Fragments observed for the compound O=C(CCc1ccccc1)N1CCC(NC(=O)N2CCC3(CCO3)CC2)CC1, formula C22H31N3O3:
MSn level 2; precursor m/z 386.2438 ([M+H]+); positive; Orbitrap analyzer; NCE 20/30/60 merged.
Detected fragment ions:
ions <- data.frame(mz = c(82.065, 84.080, 91.054, 93.070, 95.049, 105.069, 127.086, 128.107, 136.076, 154.086, 215.154, 259.144),
  abundance = c(102, 255, 231, 246, 193, 261, 307, 999, 116, 211, 184, 655),
  label = c("C5H8N+", "C5H10N+", "C7H7+", "C7H9+", "C6H7O+", "C8H9+", "C6H11N2O+", "C7H14NO+", "C8H10NO+", "C8H12NO2+", "C14H19N2+", "C15H19N2O2+"))
